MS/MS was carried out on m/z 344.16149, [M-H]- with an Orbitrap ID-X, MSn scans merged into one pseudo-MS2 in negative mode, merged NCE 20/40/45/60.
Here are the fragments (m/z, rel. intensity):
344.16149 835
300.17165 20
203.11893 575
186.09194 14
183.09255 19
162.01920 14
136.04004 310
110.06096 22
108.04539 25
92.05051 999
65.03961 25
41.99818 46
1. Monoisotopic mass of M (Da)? 345.1689
2. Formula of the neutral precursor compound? C18H23N3O4
3. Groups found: carboxylic acid, amide, urea, benzene ring, piperidine, pyrrolidine
4. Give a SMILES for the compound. O=C(O)c1ccc(NC(=O)C2CCN(C(=O)N3CCCC3)CC2)cc1
